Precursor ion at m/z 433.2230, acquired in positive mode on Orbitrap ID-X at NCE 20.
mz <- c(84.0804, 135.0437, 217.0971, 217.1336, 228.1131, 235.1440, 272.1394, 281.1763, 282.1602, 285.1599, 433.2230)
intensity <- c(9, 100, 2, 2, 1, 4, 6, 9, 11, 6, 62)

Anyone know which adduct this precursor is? [M+H]+
Provide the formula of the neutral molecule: C25H28N4O3
Give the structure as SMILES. COc1ccccc1C(=O)NC1CCN(C(=O)c2cc(-c3ccc(C)cc3C)n[nH]2)CC1
